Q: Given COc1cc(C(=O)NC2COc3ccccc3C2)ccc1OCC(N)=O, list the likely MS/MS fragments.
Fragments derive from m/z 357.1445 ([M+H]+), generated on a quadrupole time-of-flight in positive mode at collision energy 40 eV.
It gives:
105.0702 [10%]
123.0441 [4%]
133.0652 [7%]
137.0599 [2%]
150.0555 [5%]
151.0394 [100%]
208.0607 [11%]
CCS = 190.3
